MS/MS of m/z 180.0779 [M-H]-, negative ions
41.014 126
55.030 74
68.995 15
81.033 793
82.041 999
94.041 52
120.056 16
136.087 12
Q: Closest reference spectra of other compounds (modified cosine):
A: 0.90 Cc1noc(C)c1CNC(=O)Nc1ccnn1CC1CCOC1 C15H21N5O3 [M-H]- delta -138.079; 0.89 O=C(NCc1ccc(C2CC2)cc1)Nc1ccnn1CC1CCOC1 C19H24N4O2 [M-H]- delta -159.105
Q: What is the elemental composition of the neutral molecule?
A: C8H11N3O2
Q: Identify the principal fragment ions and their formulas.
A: 94.041 C4H4N3-, 82.041 C3H4N3-, 81.033 C3H3N3-
Q: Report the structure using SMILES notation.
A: O=C(O)C1CCc2nncn2CC1
Q: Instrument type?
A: Orbitrap ID-X
Q: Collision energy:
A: 60% (normalized)
